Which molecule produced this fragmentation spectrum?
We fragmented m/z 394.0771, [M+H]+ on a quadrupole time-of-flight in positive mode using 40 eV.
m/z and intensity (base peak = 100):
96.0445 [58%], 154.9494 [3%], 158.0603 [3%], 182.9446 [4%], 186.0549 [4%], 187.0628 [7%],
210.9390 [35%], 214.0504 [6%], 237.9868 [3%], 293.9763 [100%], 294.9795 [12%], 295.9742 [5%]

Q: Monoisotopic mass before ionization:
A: 393.0688
Q: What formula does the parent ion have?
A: C17H21BrN3O3+
Q: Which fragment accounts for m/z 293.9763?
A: C12H9BrNO3+
Q: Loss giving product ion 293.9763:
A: C5H12N2
Q: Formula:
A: C17H20BrN3O3
Q: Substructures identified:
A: amide; primary amine; benzene ring; piperidine; aryl bromide
Q: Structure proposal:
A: C1CC(N)CCN1C(=O)c1ccc(OCc2cc(C)on2)c(Br)c1
Q: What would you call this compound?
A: 1-{3-bromo-4-[(5-methyl-1,2-oxazol-3-yl)methoxy]benzoyl}piperidin-4-amine
